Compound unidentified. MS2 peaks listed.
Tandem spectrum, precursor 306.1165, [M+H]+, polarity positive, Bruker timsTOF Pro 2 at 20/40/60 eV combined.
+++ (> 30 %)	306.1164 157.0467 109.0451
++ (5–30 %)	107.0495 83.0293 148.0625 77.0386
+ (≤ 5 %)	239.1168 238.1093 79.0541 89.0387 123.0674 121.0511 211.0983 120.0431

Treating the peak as [M+H]+ leaves a neutral of 306.1165 - 1.0073 = 305.1092 Da.
Elemental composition C14H13F2N5O (+1.3 ppm, RDBE 10), picked from 37 formulas within 10 ppm.
Peak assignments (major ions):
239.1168 C13H13N5+, loss of CHF2O
157.0467 C8H7F2O+, loss of C6H7N5
109.0451 C7H6F+, loss of C7H8FN5O
107.0495 C7H7O+, loss of C7H7F2N5
77.0386 C6H5+, loss of C8H9F2N5O; phenyl
Formula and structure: C14H13F2N5O; CN(Cc1cccc(OC(F)F)c1)c1ncnc2[nH]ncc12
